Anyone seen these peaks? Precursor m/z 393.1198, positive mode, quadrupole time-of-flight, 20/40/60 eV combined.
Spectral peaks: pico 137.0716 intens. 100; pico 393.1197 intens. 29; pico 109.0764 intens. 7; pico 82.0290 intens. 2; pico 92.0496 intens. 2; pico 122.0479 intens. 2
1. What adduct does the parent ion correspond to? [M+H]+
2. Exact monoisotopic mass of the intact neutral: 392.1119
3. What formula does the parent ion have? C18H19F2N4O2S+
4. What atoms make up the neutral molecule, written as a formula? C18H18F2N4O2S
5. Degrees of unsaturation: 11
6. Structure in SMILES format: CCc1nn(C)cc1C(=O)Nc1nc(-c2ccc(OC(F)F)cc2)c(C)s1
7. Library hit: N-{4-[4-(difluoromethoxy)phenyl]-5-methyl-1,3-thiazol-2-yl}-3-ethyl-1-methyl-1H-pyrazole-4-carboxamide
